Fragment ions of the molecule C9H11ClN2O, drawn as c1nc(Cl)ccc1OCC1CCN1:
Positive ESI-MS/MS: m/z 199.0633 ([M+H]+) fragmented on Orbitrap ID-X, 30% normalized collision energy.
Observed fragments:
70.0651:100 82.0288:2 90.0106:3 91.0543:3 117.0574:2 118.0055:2 118.0652:12 119.0731:6 130.0056:17 144.0213:8 146.0602:18 147.0680:8 152.0264:4 154.0055:3 154.0420:47 164.0265:2 167.0135:29 170.0370:7 182.0371:19
